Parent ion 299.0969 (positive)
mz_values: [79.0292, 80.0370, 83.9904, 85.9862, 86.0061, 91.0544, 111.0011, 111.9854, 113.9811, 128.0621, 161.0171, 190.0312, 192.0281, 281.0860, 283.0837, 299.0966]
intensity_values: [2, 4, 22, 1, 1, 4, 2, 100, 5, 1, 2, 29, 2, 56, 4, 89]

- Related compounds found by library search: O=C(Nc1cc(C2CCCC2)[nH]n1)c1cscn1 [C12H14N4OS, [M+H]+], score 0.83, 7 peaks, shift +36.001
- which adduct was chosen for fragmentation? [M+H]+
- Monoisotopic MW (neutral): 298.0888
- Candidate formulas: C11H17ClF2N2O3 (+0.2 ppm), C10H18O10 (-1.3 ppm), C15H20ClO2P (+2.3 ppm), C15H14N4OS (+2.7 ppm), C9H17Cl2FN6 (+6.9 ppm); 46 CHNOPSFCl formulas within 10 ppm
- Which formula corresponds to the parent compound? C15H14N4OS
- Write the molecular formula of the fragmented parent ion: C15H15N4OS+
- Key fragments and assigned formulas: 281.0860 C15H13N4S+; 111.9854 C4H2NOS+; 91.0544 C7H7+; 83.9904 C3H2NS+; 80.0370 C4H4N2+
- In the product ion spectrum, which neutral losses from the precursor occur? H2O (water) to 281.0860
- Is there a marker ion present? 91.0544 = benzyl/tropylium
- Which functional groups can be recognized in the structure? amide; benzene ring; pyrazole; thiazole
- Canonical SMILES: O=C(Nc1cc(CCc2ccccc2)n[nH]1)c1cscn1
- MS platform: Bruker timsTOF Pro 2
- Energy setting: stepped 20/40/60 eV
- CCS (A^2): 169.9
